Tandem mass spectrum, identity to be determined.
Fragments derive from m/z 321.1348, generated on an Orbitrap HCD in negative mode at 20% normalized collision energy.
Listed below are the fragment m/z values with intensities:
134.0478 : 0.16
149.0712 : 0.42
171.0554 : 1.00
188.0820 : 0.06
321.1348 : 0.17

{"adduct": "[M-H]-", "formula": "C18H18N4O2", "groups": "amide, methoxy, benzene ring, imidazole", "smiles": "c1(OC)ccc(C=NNC(=O)CCc2nc3ccccc3[nH]2)cc1"}
